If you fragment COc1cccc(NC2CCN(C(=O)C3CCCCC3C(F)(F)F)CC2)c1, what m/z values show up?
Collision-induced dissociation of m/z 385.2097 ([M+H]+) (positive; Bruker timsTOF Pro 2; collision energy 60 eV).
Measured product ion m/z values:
MZ <- c(131.067, 111.061, 84.081, 109.045, 91.054, 151.073, 124.076, 67.054, 103.036, 123.042, 85.044, 92.051, 95.029, 140.087, 188.088, 93.057, 136.077, 65.020, 242.135, 83.029)
h <- c(100, 85, 50, 35, 19, 14, 10, 7, 7, 6, 6, 5, 5, 5, 4, 4, 4, 3, 3, 3)
CCS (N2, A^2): 187.1
